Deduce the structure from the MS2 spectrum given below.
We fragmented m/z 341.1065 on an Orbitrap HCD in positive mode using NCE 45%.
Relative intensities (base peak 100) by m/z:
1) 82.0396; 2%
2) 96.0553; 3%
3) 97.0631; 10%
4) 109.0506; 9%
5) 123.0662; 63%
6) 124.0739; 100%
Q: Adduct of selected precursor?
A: [M+H]+
Q: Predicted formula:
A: C17H16N4O2S
Q: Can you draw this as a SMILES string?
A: O=S(=O)(c1cccc(-c2ccccc2)c1)N1CCCn2ncnc21
Q: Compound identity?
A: 4-{[1,1'-biphenyl]-3-sulfonyl}-4H,5H,6H,7H-[1,2,4]triazolo[1,5-a]pyrimidine
